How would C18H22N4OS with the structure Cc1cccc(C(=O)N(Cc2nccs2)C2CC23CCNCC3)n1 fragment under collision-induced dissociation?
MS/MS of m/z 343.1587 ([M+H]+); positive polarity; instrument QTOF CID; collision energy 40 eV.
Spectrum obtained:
# m/e, Relative %
81.0695, 4.0
82.0650, 3.2
92.0498, 100.0
94.0653, 3.5
96.0813, 7.6
98.0063, 39.8
108.0812, 8.4
110.0968, 22.4
120.0449, 30.1
122.0966, 10.5
148.0636, 7.6
149.0708, 6.7
201.1021, 3.1
216.0602, 3.9
226.1347, 2.9
229.1335, 2.8
234.0693, 10.7
246.0698, 12.5
258.1591, 3.2
325.1492, 6.2
Ion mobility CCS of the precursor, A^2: 180.3
